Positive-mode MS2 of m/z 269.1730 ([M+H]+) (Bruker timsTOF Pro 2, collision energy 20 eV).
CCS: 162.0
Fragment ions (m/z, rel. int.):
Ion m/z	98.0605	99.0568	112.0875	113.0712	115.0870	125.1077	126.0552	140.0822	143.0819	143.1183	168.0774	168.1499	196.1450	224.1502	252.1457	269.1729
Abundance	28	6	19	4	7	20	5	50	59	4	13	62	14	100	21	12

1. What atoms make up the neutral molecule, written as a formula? C11H20N6O2
2. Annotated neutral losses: CH3NO (formamide (or NH3 + CO)) to 224.1502
3. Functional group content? amide
4. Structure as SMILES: n1nc(C(C)(C)C)n(C(C)C(=O)NC(C)C(N)=O)n1
